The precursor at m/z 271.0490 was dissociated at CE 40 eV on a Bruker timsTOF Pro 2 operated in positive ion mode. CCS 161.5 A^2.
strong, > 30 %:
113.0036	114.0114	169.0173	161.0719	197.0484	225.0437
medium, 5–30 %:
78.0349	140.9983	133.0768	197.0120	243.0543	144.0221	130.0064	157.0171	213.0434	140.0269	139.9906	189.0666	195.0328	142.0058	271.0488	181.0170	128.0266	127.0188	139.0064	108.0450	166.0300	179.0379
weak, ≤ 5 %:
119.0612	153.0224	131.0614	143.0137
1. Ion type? [M+H]+
2. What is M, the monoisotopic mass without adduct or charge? 270.0407
3. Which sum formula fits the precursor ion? C11H12ClN2O4+
4. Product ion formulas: 225.0437 C10H10ClN2O2+, 197.0484 C9H10ClN2O+, 169.0173 C7H6ClN2O+, 161.0719 C9H9N2O+, 114.0114 C5H5ClN+
5. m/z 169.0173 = C7H6ClN2O+
6. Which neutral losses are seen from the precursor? CH2O2 (formic acid (or H2O + CO)) to 225.0437
7. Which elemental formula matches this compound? C11H11ClN2O4
8. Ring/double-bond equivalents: 7
9. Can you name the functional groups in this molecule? carboxylic acid, amide, pyridine, aryl chloride
10. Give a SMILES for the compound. O=C(NC1CCOC1C(=O)O)c1ccncc1Cl
